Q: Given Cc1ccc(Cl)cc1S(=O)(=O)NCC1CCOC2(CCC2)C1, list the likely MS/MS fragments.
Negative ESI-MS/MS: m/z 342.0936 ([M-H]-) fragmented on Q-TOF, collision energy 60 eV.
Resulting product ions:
| m/z | rel. int. |
|---|---|
| 63.962 | 20 |
| 64.970 | 28 |
| 79.981 | 4 |
| 125.016 | 32 |
| 140.028 | 27 |
| 170.969 | 24 |
| 188.978 | 76 |
| 203.990 | 100 |
CCS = 179.9
